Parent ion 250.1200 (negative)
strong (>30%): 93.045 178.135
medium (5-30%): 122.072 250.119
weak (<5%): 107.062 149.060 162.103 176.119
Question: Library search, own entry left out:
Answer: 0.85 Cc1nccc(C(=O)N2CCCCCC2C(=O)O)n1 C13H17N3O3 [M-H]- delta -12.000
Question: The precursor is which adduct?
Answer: [M-H]-
Question: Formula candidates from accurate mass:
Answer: C12H17N3O3 (+1.1 ppm), C7H18ClN7O (+4.5 ppm), C10H22NO4P (-5.4 ppm), C11H22ClNO3 (-6.2 ppm); 9 CHNOPSFCl formulas within 10 ppm
Question: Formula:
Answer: C12H17N3O3
Question: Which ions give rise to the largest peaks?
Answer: 178.135 C10H16N3-, 162.103 C9H12N3-, 122.072 C6H8N3-, 93.045 C5H5N2-
Question: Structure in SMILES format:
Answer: O=C(c1ccnc(C)n1)N(CC(=O)O)C(C)CC
Question: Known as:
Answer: 2-[N-(butan-2-yl)-1-(2-methylpyrimidin-4-yl)formamido]acetic acid
Question: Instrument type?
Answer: Bruker timsTOF Pro 2
Question: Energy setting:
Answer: 20/40/60 eV combined
